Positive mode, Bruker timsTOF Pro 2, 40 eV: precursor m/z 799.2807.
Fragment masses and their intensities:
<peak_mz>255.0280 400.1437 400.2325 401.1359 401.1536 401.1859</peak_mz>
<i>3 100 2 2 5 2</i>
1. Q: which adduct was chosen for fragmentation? [2M+H]+
2. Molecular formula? C21H22ClN3O3
3. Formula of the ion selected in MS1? C42H45Cl2N6O6+
